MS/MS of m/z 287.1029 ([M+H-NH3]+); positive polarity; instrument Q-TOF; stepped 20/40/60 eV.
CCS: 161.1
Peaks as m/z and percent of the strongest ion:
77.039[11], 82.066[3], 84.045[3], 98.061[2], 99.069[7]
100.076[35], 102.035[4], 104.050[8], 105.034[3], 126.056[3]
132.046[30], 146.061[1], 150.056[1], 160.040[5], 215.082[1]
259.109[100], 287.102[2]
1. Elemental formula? C15H17N3O4
2. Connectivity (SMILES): CC1OCCN(C(=O)Cc2noc3ccccc23)C1C(N)=O
